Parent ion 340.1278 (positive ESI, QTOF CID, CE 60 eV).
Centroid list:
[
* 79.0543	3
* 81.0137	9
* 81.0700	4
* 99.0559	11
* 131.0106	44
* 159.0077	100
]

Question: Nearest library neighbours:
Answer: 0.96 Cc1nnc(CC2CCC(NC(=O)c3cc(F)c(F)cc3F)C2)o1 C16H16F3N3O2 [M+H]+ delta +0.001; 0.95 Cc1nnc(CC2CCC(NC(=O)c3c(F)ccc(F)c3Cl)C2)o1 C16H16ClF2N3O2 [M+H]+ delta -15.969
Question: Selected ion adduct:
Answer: [M+H]+
Question: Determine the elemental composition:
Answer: C16H16F3N3O2
Question: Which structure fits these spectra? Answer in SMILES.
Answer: Cc1nnc(CC2CCC(NC(=O)c3ccc(F)c(F)c3F)C2)o1
